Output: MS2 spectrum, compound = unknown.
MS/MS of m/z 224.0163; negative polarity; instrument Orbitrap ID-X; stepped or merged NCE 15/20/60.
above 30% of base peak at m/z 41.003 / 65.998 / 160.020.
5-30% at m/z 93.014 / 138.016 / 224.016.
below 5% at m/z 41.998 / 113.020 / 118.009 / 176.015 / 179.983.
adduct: [M-H]-
neutral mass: 225.0237
precursor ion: C10H4F2NO3-
formula: C10H5F2NO3
smiles: O=C(O)c1cc(-c2c(F)cccc2F)no1
name: 3-(2,6-difluorophenyl)-1,2-oxazole-5-carboxylic acid
